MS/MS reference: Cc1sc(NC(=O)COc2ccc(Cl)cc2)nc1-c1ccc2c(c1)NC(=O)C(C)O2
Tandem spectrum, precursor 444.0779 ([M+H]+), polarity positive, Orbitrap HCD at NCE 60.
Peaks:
Strong: 232.0533 275.0717 288.0797. Medium: 113.0148 139.0053 141.0096 163.0207 191.0506 205.0425 217.0425 220.0535 231.0580 242.0917 247.0768 248.0846 260.0485 260.0845 274.0683 276.0793 302.0590.
